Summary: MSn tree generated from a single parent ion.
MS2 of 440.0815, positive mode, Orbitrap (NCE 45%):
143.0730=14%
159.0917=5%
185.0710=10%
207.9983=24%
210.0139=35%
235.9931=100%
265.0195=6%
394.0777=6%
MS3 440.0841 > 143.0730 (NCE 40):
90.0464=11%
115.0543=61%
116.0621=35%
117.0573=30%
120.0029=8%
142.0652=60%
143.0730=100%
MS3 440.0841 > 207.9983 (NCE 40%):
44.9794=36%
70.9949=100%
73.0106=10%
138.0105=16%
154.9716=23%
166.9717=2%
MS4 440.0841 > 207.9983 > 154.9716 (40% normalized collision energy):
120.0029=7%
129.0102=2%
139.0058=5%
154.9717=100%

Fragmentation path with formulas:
C22H19ClN3O3S+ -(C12H10ClN2O3S)-> C10H9N+
C22H19ClN3O3S+ -(C12H12N2O3)-> C10H7ClNS+ -(C3H3N)-> C7H4ClS+
Question: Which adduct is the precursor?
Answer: [M+H]+
Question: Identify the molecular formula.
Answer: C22H18ClN3O3S
Question: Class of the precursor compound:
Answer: Carboxylic acids and derivatives / Amino acids, peptides, and analogues
Question: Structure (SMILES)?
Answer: Cc1nc(-c2ccccc2Cl)sc1C(=O)NC(Cc1c[nH]c2ccccc12)C(=O)O
